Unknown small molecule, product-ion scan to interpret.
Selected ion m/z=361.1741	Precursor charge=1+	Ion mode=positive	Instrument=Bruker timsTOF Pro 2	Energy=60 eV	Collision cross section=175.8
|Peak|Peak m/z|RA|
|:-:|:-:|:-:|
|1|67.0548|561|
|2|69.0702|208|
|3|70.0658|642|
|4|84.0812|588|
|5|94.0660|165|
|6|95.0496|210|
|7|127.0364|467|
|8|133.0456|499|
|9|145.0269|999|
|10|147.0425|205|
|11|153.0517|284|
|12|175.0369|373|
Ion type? [M+H]+. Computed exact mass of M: 360.1661. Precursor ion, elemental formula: C17H24F3N2O3+. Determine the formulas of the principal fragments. 145.0269 C7H4F3+; 84.0812 C5H10N+; 70.0658 C4H8N+. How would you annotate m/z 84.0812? C5H10N+. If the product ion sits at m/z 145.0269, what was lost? C10H20N2O3. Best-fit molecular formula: C17H23F3N2O3. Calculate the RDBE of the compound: 6. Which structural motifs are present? amide; alcohol; primary amine; benzene ring; trifluoromethyl. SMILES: CN(CC(O)COc1ccc(C(F)(F)F)cc1)C(=O)C1CCCC1N.
